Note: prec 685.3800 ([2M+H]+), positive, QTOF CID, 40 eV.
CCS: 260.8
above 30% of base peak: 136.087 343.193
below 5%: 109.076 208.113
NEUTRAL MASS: 342.1856
FORMULA: C19H23FN4O
PRECURSOR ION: C38H47F2N8O2+
GROUPS: amide, secondary amine, benzene ring, piperidine, pyrazole, aryl fluoride
SMILES: Cn1ncc2c1CCNC2C(=O)N1CCC(c2ccccc2F)CC1
